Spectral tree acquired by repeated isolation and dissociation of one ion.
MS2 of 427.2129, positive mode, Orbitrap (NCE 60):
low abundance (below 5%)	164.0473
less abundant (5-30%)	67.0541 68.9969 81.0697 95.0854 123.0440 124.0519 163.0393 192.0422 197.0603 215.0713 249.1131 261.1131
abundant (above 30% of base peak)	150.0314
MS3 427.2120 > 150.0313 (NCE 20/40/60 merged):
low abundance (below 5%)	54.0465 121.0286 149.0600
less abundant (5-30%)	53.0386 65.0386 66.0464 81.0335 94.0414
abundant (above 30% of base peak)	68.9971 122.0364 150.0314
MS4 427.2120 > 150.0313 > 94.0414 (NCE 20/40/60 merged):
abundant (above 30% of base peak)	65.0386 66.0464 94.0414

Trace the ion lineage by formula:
C25H31O6+ -(C17H25O3)-> C8H6O3+ -(C2O2)-> C6H6O+
Question: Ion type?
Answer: [M+H]+
Question: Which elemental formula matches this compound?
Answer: C25H30O6
Question: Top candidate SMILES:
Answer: CCCCCc1cc2cc(O)cc(Oc3c(O)cc(O)cc3CCCCC)c2c(=O)o1
